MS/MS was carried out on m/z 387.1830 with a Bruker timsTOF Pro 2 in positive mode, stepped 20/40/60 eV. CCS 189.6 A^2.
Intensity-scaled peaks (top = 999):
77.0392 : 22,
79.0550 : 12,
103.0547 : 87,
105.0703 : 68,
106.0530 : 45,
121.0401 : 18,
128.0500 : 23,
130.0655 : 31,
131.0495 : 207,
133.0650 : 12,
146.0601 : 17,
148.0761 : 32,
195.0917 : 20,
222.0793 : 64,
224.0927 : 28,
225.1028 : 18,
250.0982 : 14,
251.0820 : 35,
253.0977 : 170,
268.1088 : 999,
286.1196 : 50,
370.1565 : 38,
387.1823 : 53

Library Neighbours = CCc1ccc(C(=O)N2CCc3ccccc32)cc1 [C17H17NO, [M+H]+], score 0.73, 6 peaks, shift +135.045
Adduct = [M+H]+
Candidate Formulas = C13H31N4O5PS (+1.2 ppm), C23H22N4O2 (+3.7 ppm), C16H27FN6S2 (+9.0 ppm); 91 CHNOPSFCl formulas within 10 ppm
Formula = C23H22N4O2
Fragments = 268.1088 C15H14N3O2+, 253.0977 C15H13N2O2+, 131.0495 C9H7O+
Rdbe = 15
Smiles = NC(=O)c1cccc(CCNc2ccc(C(=O)N3CCc4ccccc43)cn2)c1
Name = 3-(2-{[5-(2,3-dihydro-1H-indole-1-carbonyl)pyridin-2-yl]amino}ethyl)benzamide
